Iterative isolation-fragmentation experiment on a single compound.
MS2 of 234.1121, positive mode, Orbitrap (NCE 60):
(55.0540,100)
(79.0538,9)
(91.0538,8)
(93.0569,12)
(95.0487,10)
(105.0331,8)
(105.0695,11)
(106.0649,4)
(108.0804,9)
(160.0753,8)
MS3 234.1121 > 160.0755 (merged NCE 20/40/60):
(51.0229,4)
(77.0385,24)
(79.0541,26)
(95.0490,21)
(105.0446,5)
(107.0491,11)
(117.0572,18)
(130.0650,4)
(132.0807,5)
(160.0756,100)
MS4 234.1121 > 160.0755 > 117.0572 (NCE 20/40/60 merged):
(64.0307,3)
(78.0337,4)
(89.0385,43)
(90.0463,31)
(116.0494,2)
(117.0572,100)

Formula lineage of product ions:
C13H16NO3+ -(C3H6O2)-> C10H10NO+ -(C2H3O)-> C8H7N+
Q: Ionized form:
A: [M+H]+
Q: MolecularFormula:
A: C13H15NO3
Q: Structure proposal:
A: Cc1ccc(C(=O)O)cc1NC(=O)C1CCC1
Q: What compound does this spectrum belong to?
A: 3-[(cyclobutylcarbonyl)amino]-4-methylbenzoic acid
